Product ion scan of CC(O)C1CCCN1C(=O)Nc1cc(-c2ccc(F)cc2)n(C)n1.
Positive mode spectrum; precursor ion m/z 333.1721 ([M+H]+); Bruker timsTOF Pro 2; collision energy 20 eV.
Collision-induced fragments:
> 30 %:
192.094 [C10H11FN3+]	333.173 [C17H22FN4O2+]	218.073 [C11H9FN3O+]	116.108 [C6H14NO+]
5–30 %:
98.097 [C6H12N+]	142.087 [C7H12NO2+]
≤ 5 %:
315.163 [C17H20FN4O+]
Collision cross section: 180.5
